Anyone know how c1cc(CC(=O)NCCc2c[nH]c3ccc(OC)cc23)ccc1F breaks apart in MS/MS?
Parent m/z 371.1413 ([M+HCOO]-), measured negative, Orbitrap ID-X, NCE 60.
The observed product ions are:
strong, above 30% of base peak:
41.9980 [CNO-] 44.9976 144.0446 [C9H6NO-] 145.0524 [C9H7NO-]
medium, 5-30%:
109.0451 [C7H6F-] 157.0524 [C10H7NO-] 174.0789 [C10H10N2O-] 189.1023 [C11H13N2O-] 310.1112
weak, below 5%:
158.0604 [C10H8NO-] 159.0317
